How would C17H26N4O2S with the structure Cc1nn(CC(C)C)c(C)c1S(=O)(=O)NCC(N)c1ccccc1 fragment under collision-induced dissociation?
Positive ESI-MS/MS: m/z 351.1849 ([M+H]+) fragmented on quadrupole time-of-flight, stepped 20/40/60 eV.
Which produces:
#m/z|Height|assignment
118.066|20|C8H8N+
119.074|22|C8H9N+
151.124|28|C9H15N2+
153.139|34|C9H17N2+
159.023|156|
215.086|999|
334.159|115|C17H24N3O2S+
351.186|23|C17H27N4O2S+
